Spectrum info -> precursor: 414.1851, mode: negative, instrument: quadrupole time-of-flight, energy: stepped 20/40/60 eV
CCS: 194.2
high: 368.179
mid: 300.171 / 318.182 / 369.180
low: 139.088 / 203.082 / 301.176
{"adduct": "[M+HCOO]-", "candidate_formulas": "C18H25F2N3O3 (+1.4 ppm), C13H25F6N3O2 (+4.9 ppm), C26H24FN (-6.4 ppm), C17H33Cl2NO3 (+8.5 ppm), C17H33ClFNO2S (-9.6 ppm); 50 CHNOPSFCl formulas within 10 ppm", "formula": "C18H25F2N3O3", "precursor_ion": "C19H26F2N3O5-", "neutral_losses": "CH2O2 (formic acid from the adduct) to 368.179", "rdbe": "7", "smiles": "CC1CCN(C(=O)NC2CCN(c3ccccc3OC(F)F)C2)C1CO", "name": "N-{1-[2-(difluoromethoxy)phenyl]pyrrolidin-3-yl}-2-(hydroxymethyl)-3-methylpyrrolidine-1-carboxamide"}
